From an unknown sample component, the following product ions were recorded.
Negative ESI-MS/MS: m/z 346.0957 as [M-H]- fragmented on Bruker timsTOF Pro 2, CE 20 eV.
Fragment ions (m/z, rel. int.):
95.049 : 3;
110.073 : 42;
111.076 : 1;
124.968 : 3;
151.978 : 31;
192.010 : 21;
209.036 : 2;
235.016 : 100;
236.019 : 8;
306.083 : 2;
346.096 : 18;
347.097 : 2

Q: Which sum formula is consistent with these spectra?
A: C13H16F3N5OS
Q: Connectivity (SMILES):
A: CCC(NC(=O)Nc1cc(C)nn1C)c1nc(C(F)(F)F)cs1
